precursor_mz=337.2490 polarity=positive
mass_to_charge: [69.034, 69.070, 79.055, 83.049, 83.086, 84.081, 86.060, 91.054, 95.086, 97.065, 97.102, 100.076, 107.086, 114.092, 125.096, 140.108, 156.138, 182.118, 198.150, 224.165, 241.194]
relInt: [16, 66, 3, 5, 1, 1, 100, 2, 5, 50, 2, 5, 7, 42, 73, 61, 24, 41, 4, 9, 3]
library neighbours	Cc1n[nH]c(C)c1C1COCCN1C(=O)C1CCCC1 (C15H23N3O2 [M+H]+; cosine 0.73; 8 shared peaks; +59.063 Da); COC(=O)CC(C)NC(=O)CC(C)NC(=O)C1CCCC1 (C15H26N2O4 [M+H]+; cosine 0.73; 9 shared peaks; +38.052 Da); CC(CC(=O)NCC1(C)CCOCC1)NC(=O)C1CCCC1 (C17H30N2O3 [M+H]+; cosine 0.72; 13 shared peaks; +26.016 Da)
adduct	[M+H]+
neutral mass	336.2413
formula	C19H32N2O3
fragments	182.118 C10H16NO2+; 156.138 C9H18NO+; 140.108 C8H14NO+; 125.096 C8H13O+; 114.092 C6H12NO+; 97.065 C6H9O+; 86.060 C4H8NO+; 69.070 C5H9+
groups	amide
smiles	CC(CC(=O)N(C)C1C2CCOC2C1(C)C)NC(=O)C1CCCC1
name	3-(cyclopentylformamido)-N-{7,7-dimethyl-2-oxabicyclo[3.2.0]heptan-6-yl}-N-methylbutanamide
instrument	Bruker timsTOF Pro 2
collision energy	40 eV
ccs	188.3
